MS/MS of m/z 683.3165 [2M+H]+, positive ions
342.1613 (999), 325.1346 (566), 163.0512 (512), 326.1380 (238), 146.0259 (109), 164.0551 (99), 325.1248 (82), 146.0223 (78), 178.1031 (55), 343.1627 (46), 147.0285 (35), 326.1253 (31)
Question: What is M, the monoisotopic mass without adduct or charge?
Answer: 341.1540
Question: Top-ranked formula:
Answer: C19H20FN3O2
Question: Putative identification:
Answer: (3-{2-[(4-fluorophenyl)methyl]pyrrolidine-1-carbonyl}phenyl)urea
Question: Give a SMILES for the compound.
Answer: NC(=O)Nc1cccc(C(=O)N2CCCC2Cc2ccc(F)cc2)c1
Question: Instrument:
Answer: Bruker timsTOF Pro 2
Question: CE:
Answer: 60 eV
Question: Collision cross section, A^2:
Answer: 246.9
